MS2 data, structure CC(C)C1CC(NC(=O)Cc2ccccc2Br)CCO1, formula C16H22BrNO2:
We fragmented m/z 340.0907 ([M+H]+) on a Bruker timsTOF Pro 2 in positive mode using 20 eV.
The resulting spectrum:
- >30%: 213.986 [C8H9BrNO+], 340.091 [C16H23BrNO2+], 109.102 [C8H13+]
- 5-30%: 144.139 [C8H18NO+], 322.081 [C16H21BrNO+], 168.965 [C7H6Br+], 127.112 [C8H15O+], 270.013 [C11H13BrNO2+], 74.061 [C3H8NO+]
- <5%: 83.086 [C6H11+], 67.055 [C5H7+]
Collision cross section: 169.0
